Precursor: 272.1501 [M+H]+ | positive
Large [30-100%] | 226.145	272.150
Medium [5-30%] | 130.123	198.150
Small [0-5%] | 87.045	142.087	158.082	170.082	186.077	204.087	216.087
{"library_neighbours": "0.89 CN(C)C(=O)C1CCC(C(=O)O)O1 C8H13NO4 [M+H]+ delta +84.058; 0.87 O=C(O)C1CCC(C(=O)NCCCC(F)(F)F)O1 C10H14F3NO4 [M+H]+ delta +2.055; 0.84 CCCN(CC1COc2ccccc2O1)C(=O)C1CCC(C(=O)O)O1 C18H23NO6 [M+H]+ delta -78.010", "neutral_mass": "271.1420", "formula": "C13H21NO5", "precursor_ion": "C13H22NO5+", "neutral_losses": "CH2O2 (formic acid (or H2O + CO)) to 226.145", "groups": "carboxylic acid; amide; morpholine", "smiles": "CC(C)C1CN(C(=O)C2CCC(C(=O)O)O2)CCO1", "instrument": "Bruker timsTOF Pro 2", "collision_energy": "20 eV"}
